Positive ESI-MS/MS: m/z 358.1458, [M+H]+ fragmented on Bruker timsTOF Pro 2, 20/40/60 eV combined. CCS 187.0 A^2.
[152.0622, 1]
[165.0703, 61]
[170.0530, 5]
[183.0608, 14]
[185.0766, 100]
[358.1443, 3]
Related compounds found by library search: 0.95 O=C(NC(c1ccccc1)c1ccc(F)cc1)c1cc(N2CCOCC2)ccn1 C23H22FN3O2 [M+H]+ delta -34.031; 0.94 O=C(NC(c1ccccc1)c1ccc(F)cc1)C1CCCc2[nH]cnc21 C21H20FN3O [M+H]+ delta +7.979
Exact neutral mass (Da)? 357.1376
Formulas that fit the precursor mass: C14H26Cl2FN3O2 (-0.2 ppm), C20H20FNO4 (+2.5 ppm), C13H29ClN3O2PS (-6.0 ppm), C17H20N5O2P (+8.6 ppm), C16H22F2N3O2P (-9.1 ppm); 69 CHNOPSFCl formulas within 10 ppm
Empirical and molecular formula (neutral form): C20H20FNO4
Can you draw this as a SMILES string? CC1CC(C(=O)NC(c2ccccc2)c2cccc(F)c2)OC1C(=O)O
Common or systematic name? rac-(2R,3R,5R)-5-{[(3-fluorophenyl)(phenyl)methyl]carbamoyl}-3-methyloxolane-2-carboxylic acid
